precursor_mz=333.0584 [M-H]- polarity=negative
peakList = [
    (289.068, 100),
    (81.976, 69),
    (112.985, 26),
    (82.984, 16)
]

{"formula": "C12H18N2O5S2", "fragments": "289.068 C11H17N2O3S2-; 82.984 C3HNS-; 81.976 C3NS-", "neutral_losses": "CO2 (carbon dioxide) to 289.068", "groups": "carboxylic acid, sulfonamide, piperidine", "smiles": "CCOCC1CCCN(S(=O)(=O)c2csnc2C(=O)O)C1", "instrument": "Orbitrap ID-X", "collision_energy": "NCE 20/30/60 merged"}
